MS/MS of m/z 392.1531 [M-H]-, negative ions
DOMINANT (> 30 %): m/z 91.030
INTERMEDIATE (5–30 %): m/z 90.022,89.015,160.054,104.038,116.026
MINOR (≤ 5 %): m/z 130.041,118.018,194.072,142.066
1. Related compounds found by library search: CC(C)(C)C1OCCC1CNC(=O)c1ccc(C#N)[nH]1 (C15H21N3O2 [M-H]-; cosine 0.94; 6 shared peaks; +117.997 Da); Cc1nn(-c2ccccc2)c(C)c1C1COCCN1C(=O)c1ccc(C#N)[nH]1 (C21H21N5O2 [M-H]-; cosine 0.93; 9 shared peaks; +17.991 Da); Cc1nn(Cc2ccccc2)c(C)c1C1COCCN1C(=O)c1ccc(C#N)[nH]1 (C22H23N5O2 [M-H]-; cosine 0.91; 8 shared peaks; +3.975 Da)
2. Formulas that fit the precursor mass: C21H20FN5O2 (+0.7 ppm), C11H26F2N5O6P (+3.8 ppm), C17H28FNO6S (-4.5 ppm); 101 CHNOPSFCl formulas within 10 ppm
3. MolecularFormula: C21H20FN5O2
4. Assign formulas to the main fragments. 194.072 C12H8N3-; 130.041 C7H4N3-; 116.026 C6H2N3-; 91.030 C5H3N2-; 89.015 C5HN2-
5. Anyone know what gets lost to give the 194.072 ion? C9H11FN2O2
6. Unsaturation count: 14
7. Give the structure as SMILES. Cc1nn(-c2ccccc2F)c(C)c1C1COCCN1C(=O)c1ccc(C#N)[nH]1
8. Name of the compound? 5-{3-[1-(2-fluorophenyl)-3,5-dimethyl-1H-pyrazol-4-yl]morpholine-4-carbonyl}-1H-pyrrole-2-carbonitrile
9. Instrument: Bruker timsTOF Pro 2
10. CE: 60 eV
11. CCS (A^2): 198.1
